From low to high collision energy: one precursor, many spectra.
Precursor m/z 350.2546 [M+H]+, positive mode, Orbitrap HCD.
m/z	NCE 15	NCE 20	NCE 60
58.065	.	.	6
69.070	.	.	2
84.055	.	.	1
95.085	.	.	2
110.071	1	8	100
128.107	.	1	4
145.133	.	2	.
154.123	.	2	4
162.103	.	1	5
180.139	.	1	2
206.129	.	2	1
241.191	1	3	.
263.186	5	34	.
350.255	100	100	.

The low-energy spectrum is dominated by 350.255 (C18H32N5O2+), the high-energy spectrum by 110.071 (C5H8N3+).
Which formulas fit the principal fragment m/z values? 263.186 C14H23N4O+; 110.071 C5H8N3+. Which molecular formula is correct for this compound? C18H31N5O2. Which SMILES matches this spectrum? CC1Nc2ccnn2C(C)C1CCC(=O)NCC(C)N1CCOCC1.
